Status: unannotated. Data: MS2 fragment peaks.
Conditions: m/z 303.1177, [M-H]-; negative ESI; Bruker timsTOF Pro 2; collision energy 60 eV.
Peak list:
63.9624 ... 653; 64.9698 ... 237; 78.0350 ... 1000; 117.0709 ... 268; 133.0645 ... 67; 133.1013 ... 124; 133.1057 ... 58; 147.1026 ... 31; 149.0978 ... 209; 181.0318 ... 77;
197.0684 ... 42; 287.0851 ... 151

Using [M-H]-, the arithmetic 303.1177 + 1.0073 gives 304.1250 Da for M.
Accurate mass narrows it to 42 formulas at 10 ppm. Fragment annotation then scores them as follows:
C7H22FN6O2PS +1.0 ppm, 99%
C16H20N2O2S +1.4 ppm, 100%
C13H21FN2O3S -2.4 ppm, 99%
Candidate C16H20N2O2S preferred (+1.4 ppm, RDBE 8); candidates such as C13H21FN2O3S achieve the same coverage only with more heteroatom kinds.
Identify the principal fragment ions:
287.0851 C15H15N2O2S-, loss of CH4
181.0318 C9H9O2S-, loss of C7H10N2
133.1013 C10H13-, loss of C6H6N2O2S
117.0709 C9H9-, loss of C7H10N2O2S
78.0350 C5H4N-, loss of C11H15NO2S
64.9698 HO2S-, loss of C16H18N2
63.9624 O2S-, loss of C16H19N2
What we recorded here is 4-tert-butyl-N-[(pyridin-4-yl)methyl]benzene-1-sulfonamide, with formula C16H20N2O2S and SMILES c1cnccc1CNS(=O)(=O)c1ccc(C(C)(C)C)cc1.
